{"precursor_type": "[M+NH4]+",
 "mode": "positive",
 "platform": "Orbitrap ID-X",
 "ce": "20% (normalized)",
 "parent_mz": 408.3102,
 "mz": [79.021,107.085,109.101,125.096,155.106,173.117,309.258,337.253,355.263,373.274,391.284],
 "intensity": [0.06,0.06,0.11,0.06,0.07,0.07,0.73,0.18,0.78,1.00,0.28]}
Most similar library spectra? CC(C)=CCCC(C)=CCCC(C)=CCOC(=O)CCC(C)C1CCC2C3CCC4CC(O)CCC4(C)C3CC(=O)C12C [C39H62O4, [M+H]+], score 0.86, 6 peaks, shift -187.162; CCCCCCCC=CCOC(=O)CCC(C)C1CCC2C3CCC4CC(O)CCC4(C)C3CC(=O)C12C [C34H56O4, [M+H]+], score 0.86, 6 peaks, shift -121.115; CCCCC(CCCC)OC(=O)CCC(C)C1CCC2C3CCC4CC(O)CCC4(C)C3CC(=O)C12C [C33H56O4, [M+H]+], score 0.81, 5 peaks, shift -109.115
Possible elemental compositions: C24H38O4 (-1.6 ppm), C17H38N6O2S (-3.4 ppm), C17H35F5N4 (-4.6 ppm); 11 CHNOPSFCl formulas within 5 ppm
Formula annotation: C24H38O4
Which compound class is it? Steroids and steroid derivatives / Bile acids, alcohols and derivatives
Annotation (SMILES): CC(CCC(=O)O)C1CCC2C3CCC4CC(O)CCC4(C)C3CC(=O)C12C
Identify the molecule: 12-Ketolithocholic acid
